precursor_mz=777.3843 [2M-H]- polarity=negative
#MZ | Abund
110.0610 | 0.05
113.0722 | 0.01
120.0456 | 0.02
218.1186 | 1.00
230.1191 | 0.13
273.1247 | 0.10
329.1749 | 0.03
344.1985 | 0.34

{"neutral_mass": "389.1951", "formula": "C20H27N3O5", "fragments": "344.1985 C19H26N3O3-; 230.1191 C14H16NO2-; 218.1186 C13H16NO2-", "smiles": "C1CCN(C(=O)N2CCCC(C(=O)NC(C(=O)O)c3ccc(OC)cc3)C2)C1", "name": "2-(4-methoxyphenyl)-2-{[1-(pyrrolidine-1-carbonyl)piperidin-3-yl]formamido}acetic acid", "instrument": "Bruker timsTOF Pro 2", "collision_energy": "60 eV", "ccs": "274.6"}
